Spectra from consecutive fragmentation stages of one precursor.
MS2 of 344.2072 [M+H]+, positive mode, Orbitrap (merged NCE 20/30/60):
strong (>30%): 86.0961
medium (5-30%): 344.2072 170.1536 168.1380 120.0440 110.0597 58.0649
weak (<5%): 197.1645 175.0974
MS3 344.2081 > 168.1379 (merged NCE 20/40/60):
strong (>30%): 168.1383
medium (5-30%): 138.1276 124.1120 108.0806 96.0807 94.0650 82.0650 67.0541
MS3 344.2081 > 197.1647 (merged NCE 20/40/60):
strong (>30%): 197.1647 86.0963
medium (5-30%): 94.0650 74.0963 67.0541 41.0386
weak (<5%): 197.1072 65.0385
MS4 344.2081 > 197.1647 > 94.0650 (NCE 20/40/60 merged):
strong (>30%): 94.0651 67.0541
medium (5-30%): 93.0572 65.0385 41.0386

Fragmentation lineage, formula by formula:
C18H26N5O2+ -(C8H8N4O)-> C10H18NO+
C18H26N5O2+ -(C7H5N3O)-> C11H21N2O+ -(C5H13NO)-> C6H8N+
1. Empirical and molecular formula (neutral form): C18H25N5O2
2. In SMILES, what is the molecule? CCN(CC)CC12COCC1CN(C(=O)c1nnn3ccccc13)C2
